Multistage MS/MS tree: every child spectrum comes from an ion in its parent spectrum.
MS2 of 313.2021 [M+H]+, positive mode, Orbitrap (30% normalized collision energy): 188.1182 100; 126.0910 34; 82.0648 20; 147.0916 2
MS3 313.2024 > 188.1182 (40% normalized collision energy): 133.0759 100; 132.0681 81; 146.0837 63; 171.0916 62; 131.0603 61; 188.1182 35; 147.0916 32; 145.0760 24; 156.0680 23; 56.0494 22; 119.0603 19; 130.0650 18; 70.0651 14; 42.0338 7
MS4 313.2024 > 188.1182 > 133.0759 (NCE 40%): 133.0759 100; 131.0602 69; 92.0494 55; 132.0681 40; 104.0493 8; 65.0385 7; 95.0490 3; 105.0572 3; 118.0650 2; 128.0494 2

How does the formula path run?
C18H25N4O+ -(C7H11NO)-> C11H14N3+ -(C3H5N)-> C8H9N2+
1. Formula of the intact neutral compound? C18H24N4O
2. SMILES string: Cc1cc(C)n(-c2ccccc2NC(=O)CCC2CCNC2)n1
